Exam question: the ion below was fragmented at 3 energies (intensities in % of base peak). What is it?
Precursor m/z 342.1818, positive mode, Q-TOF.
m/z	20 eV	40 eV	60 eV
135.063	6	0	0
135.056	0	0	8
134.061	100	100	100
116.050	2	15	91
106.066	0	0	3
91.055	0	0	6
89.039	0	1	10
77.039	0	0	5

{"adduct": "[M+H]+", "fragments": "134.061 C8H8NO+; 116.050 C8H6N+; 89.039 C7H5+", "formula": "C19H23N3O3", "smiles": "CC(C)(C)n1nc(C(=O)OCc2ccccc2C(N)=O)cc1C1CC1"}
